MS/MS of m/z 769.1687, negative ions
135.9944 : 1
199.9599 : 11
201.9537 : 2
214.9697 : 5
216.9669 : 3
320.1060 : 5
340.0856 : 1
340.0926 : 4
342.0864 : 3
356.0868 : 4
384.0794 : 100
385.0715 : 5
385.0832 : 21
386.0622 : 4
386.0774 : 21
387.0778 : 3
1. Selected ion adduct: [2M-H]-
2. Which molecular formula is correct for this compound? C16H20ClN3O4S
3. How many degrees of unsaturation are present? 8
4. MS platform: Bruker timsTOF Pro 2
5. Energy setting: stepped 20/40/60 eV
6. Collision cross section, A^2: 265.0
